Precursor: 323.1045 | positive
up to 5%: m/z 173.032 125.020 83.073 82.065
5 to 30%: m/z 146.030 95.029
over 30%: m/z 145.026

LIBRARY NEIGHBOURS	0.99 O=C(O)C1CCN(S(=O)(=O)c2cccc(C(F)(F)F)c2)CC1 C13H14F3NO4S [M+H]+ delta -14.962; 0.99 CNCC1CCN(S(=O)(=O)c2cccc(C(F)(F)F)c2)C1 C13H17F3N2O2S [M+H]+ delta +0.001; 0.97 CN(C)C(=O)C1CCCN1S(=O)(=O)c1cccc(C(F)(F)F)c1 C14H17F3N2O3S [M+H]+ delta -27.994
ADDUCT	[M+H]+
CANDIDATE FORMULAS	C16H19FN2S2 (-0.5 ppm), C16H11FN6O (-1.9 ppm), C12H20Cl2N4O2 (+2.8 ppm), C13H17F3N2O2S (+2.9 ppm), C10H21F2O7P (-6.4 ppm); 70 CHNOPSFCl formulas within 10 ppm
FORMULA	C13H17F3N2O2S
SMILES	CNC1CCCN(S(=O)(=O)c2cccc(C(F)(F)F)c2)C1
INSTRUMENT	Bruker timsTOF Pro 2
COLLISION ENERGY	60 eV
CCS	169.7
